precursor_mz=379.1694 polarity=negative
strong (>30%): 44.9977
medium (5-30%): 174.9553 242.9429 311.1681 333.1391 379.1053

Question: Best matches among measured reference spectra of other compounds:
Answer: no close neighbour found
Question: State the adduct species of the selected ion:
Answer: [M+HCOO]-
Question: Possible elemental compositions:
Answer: C8H24F2N8O2S (+0.3 ppm), C18H26N2O2S (-0.9 ppm), C11H23FN8OS (+3.7 ppm); 18 CHNOPSFCl formulas within 5 ppm
Question: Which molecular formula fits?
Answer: C18H26N2O2S
Question: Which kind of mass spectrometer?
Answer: Orbitrap ID-X
Question: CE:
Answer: NCE 15
